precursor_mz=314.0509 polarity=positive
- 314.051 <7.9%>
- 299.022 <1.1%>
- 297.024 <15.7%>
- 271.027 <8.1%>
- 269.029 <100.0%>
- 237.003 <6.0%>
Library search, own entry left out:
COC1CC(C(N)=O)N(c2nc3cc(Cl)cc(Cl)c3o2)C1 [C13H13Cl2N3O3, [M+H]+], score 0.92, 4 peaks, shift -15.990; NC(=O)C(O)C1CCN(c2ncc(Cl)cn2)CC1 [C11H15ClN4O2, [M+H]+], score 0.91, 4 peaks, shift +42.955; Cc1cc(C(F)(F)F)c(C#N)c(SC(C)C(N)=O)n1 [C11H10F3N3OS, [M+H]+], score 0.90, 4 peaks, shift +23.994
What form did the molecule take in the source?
[M+H]+
Neutral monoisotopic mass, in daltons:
313.0426
Give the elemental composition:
C12H16BrN3O2
Which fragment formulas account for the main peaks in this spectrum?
297.024 C12H14BrN2O2+; 269.029 C11H14BrN2O+; 237.003 C10H10BrN2+
Which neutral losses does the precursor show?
H3N (ammonia) to 297.024, CH3NO (formamide (or NH3 + CO)) to 269.029
Sum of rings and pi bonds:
6
Substructure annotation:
amide; methoxy; pyridine; pyrrolidine; aryl bromide
Assigned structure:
c1(N2CC(OC)CC2C(N)=O)cc(C)c(Br)cn1
Which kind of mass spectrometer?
Bruker timsTOF Pro 2
Collision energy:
20 eV
CCS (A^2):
159.9
